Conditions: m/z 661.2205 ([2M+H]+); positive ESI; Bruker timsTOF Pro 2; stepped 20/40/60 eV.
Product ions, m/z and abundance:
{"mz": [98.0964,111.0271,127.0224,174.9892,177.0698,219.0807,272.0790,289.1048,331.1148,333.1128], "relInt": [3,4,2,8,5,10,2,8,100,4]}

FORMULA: C14H22N2O3S2
FRAGMENTS: 331.1148 C14H23N2O3S2+, 174.9892 C6H7O2S2+, 111.0271 C6H7S+
SMILES: CC(=O)N1CCC(CNS(=O)(=O)c2cc(C)c(C)s2)CC1
NAME: N-[(1-acetylpiperidin-4-yl)methyl]-4,5-dimethylthiophene-2-sulfonamide
